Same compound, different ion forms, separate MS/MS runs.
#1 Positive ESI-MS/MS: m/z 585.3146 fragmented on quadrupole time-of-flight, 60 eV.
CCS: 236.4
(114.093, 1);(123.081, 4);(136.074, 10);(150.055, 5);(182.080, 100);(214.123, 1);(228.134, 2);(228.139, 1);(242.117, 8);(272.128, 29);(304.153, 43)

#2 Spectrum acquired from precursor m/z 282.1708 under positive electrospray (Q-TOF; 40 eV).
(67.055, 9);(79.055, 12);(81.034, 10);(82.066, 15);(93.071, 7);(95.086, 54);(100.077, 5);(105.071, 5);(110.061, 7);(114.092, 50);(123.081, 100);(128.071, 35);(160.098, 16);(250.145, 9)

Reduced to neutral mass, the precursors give 281.1627 from 585.3146 as [2M+Na]+; 281.1635 from 282.1708 as [M+H]+.
1. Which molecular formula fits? C15H23NO4
2. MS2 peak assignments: from the [M+H]+ precursor, 160.098 C7H14NO3+, 128.071 C6H10NO2+, 123.081 C8H11O+, 114.092 C6H12NO+, 95.086 C7H11+
3. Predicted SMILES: COCC1(C(=O)O)CCCN1C(=O)C=C1CCCCC1
4. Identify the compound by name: 1-(2-cyclohexylideneacetyl)-2-(methoxymethyl)pyrrolidine-2-carboxylic acid
